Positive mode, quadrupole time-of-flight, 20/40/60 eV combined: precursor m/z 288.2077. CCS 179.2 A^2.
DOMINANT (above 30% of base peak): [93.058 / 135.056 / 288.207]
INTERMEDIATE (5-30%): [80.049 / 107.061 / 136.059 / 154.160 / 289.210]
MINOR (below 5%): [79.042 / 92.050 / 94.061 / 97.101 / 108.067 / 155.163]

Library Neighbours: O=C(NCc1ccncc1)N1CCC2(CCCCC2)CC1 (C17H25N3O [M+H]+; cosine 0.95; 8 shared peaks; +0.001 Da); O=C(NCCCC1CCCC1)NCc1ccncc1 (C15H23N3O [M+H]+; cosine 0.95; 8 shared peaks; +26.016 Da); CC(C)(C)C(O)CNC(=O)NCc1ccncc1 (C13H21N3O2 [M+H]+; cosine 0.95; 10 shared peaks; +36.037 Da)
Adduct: [M+H]+
Candidate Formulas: C17H25N3O (+2.3 ppm), C15H30NO2P (-3.5 ppm), C10H22FN9 (+7.7 ppm); 8 CHNOPSFCl formulas within 10 ppm
Formula: C17H25N3O
Fragments: 154.160 C10H20N+; 135.056 C7H7N2O+; 107.061 C6H7N2+; 93.058 C6H7N+; 80.049 C5H6N+
Smiles: n1ccc(CNC(=O)N(CC=C)CC2CCCCC2)cc1
Name: 3-(cyclohexylmethyl)-3-(prop-2-en-1-yl)-1-[(pyridin-4-yl)methyl]urea
